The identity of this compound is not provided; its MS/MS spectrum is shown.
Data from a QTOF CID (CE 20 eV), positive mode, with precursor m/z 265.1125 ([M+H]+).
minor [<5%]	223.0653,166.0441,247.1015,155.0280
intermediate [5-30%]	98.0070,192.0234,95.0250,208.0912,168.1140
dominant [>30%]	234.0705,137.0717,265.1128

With [M+H]+ as the ion type, we get M = 265.1125 - 1.0073 = 264.1052.
Formula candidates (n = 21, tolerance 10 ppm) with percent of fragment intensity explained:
C6H15F3N4O4 +2.6 ppm, 47%
C12H16N4OS +2.8 ppm, 86%
C10H21N2O2PS -3.5 ppm, 41%
C11H18ClFN2O2 +4.3 ppm, 52%
C10H18FN2O3P +5.0 ppm, 74%
With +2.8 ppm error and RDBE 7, C12H16N4OS fits the fragments better than the alternatives.
Fragment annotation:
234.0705 C11H12N3OS+, loss of methylamine (CH5N)
192.0234 C8H6N3OS+, loss of C4H11N
137.0717 C7H9N2O+, loss of C5H8N2S
98.0070 C4H4NS+, loss of C8H13N3O
95.0250 C4H3N2O+, loss of C8H14N2S
Fragmentation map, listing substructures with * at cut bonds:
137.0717 *C(=O)c1ccn(C(C)C)n1
98.0070 *Cc1cscn1
95.0250 *C(=O)c1ccn(*)n1
The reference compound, CC(C)n1ccc(C(=O)N(C)Cc2cscn2)n1, has the formula C12H16N4OS.
Caveat: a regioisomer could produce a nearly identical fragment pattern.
